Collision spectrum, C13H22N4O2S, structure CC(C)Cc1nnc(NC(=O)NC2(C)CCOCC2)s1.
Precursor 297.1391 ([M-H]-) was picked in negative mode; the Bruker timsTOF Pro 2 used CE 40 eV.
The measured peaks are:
72.987	40.6
95.062	6.9 (C5H7N2-)
156.060	100.0 (C6H10N3S-)
